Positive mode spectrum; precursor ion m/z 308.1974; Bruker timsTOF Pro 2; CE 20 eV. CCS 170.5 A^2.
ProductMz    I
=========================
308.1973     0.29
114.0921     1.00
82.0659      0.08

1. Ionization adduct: [M+H]+
2. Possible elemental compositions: C9H25N9OS (-0.5 ppm), C16H25N3O3 (+1.7 ppm), C14H30NO4P (-3.7 ppm), C10H26N7O2P (+5.1 ppm), C14H24F3N3O (+9.7 ppm); 14 CHNOPSFCl formulas within 10 ppm
3. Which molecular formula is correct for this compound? C16H25N3O3
4. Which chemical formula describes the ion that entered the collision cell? C16H26N3O3+
5. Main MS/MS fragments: 114.0921 C6H12NO+, 82.0659 C5H8N+
6. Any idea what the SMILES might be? COCCN(Cc1cccnc1)C(=O)C1CC(OC)CN1C
7. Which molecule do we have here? (2S,4S)-4-methoxy-N-(2-methoxyethyl)-1-methyl-N-[(pyridin-3-yl)methyl]pyrrolidine-2-carboxamide
